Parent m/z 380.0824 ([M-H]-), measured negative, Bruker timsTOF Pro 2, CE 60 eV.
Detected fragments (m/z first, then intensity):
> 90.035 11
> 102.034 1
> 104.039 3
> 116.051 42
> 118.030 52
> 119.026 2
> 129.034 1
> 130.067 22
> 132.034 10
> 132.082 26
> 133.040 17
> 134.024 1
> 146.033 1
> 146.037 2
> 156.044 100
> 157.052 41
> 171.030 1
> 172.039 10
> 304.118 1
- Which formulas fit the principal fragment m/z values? 157.052 C8H5N4-; 132.082 C9H10N-; 130.067 C9H8N-; 118.030 C7H4NO-; 116.051 C8H6N-
- Formula: C18H15N5O3S
- Substructure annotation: amide; aniline nitrogen; sulfonamide; benzene ring
- Deduced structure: CC1Cc2ccccc2N1C(=O)c1nc2n(n1)-c1ccccc1S(=O)(=O)N2
